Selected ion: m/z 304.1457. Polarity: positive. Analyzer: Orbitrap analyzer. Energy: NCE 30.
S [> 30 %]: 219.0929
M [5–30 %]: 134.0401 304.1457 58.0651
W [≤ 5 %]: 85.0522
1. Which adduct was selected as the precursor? [M+H]+
2. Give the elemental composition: C16H18FN3O2
3. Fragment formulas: 219.0929 C12H12FN2O+; 134.0401 C8H5FN+; 58.0651 C3H8N+
4. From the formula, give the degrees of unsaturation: 9
5. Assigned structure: c1(F)cc(C#N)ccc1CN1CCOC(C(=O)NC2CC2)C1
